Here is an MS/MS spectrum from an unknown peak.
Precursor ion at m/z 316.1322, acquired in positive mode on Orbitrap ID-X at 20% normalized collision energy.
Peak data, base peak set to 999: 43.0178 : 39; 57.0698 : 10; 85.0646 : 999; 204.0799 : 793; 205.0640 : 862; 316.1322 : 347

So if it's [M+H]+, the molecule itself is 316.1322 - 1.0073 = 315.1249 Da.
formula_candidates=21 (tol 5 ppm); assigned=C13H21N3O4S; error=-1.1 ppm; rdbe=5
Assigned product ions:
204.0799 C7H14N3O2S+, loss of C6H8O2
85.0646 C5H9O+, loss of C8H13N3O3S
43.0178 C2H3O+, loss of C11H19N3O3S
Fragments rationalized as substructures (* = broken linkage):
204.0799 *NS(=O)(=O)c1cn(C)c(C(C)C)n1
85.0646 *C1OCCC1C
The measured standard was rac-(2R,3S)-3-methyl-N-{[1-methyl-2-(propan-2-yl)-1H-imidazol-4-yl]sulfonyl}oxolane-2-carboxamide (C13H21N3O4S), SMILES CC(C)c1nc(S(=O)(=O)NC(=O)C2OCCC2C)cn1C.
